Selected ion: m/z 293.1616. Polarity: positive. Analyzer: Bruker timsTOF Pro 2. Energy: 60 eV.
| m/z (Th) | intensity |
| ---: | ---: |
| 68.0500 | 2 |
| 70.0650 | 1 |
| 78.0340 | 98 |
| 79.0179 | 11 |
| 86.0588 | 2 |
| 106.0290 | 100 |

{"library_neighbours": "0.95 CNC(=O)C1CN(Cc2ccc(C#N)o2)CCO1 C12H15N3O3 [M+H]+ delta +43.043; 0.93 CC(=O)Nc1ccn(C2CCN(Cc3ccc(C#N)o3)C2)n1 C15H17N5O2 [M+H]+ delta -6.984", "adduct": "[M+H]+", "neutral_mass": "292.1535", "candidate_formulas": "C14H20N4O3 (+2.7 ppm), C12H22F2N4S (+3.4 ppm), C12H17FN8 (-5.8 ppm), C14H23ClF2N2 (+8.7 ppm), C11H24N4O3S (-8.9 ppm); 15 CHNOPSFCl formulas within 10 ppm", "formula": "C14H20N4O3", "name": "2-[({4-[(5-cyanofuran-2-yl)methyl]morpholin-2-yl}methyl)(methyl)amino]acetamide", "smiles": "CN(CC(N)=O)CC1CN(Cc2ccc(C#N)o2)CCO1"}
